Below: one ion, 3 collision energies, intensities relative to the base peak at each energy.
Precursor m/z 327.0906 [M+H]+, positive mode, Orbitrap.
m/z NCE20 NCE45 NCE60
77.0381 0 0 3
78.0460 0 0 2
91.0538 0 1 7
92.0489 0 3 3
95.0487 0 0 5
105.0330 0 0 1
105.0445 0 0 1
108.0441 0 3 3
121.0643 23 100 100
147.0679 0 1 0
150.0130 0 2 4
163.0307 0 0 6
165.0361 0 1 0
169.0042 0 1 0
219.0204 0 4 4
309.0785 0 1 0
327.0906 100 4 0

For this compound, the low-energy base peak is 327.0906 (C16H15N4O2S+) and the high-energy base peak is 121.0643 (C8H9O+).
1. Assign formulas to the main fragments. 121.0643 C8H9O+
2. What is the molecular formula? C16H14N4O2S
3. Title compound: 6-(4-methoxybenzyl)-3-(2-methylfuran-3-yl)[1,2,4]triazolo[3,4-b][1,3,4]thiadiazole
4. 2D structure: COc1ccc(Cc2nn3c(-c4ccoc4C)nnc3s2)cc1
